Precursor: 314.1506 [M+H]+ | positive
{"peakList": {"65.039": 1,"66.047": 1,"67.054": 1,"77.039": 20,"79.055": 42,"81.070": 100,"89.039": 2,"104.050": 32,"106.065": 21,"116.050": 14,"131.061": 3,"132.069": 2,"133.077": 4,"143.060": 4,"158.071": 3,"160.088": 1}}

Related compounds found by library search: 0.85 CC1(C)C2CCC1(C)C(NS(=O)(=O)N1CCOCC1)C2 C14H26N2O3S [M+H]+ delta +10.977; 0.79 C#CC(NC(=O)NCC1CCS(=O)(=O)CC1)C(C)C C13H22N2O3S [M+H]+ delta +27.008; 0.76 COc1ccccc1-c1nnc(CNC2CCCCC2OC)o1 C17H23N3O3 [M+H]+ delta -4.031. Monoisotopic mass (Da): 313.1426. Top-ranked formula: C17H19N3O3. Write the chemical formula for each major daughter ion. 158.071 C9H8N3+, 143.060 C9H7N2+, 106.065 C7H8N+, 104.050 C7H6N+, 81.070 C6H9+, 79.055 C6H7+, 77.039 C6H5+. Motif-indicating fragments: 77.039 = phenyl. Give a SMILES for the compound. O=C(O)C1CCCC(C(=O)Nc2cnn(-c3ccccc3)c2)C1. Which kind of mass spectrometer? Bruker timsTOF Pro 2. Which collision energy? 60 eV. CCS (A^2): 179.4.
